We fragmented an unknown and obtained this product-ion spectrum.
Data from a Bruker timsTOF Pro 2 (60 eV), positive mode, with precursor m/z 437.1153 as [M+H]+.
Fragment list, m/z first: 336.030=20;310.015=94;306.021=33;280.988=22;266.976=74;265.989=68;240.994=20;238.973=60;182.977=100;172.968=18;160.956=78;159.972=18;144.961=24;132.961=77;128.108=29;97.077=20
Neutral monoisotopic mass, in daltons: 436.1069
Identify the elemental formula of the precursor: C20H23Cl2N4O3+
Annotate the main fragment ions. 310.015 C13H10Cl2N3O2+; 306.021 C14H10Cl2N3O+; 280.988 C12H7Cl2N2O2+; 265.989 C11H6Cl2N3O+; 160.956 C6H3Cl2O+; 144.961 C6H3Cl2+; 132.961 C5H3Cl2+; 128.108 C7H14NO+
Write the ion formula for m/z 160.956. C6H3Cl2O+
Anyone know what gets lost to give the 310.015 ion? C7H13NO
Elemental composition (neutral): C20H22Cl2N4O3
Degrees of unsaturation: 11
Present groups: amide, tertiary amine, benzene ring, piperazine, aryl chloride
Write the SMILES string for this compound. O=C(c1ccc(Oc2cccc(Cl)c2Cl)nn1)N1CCN(CC2CCOC2)CC1
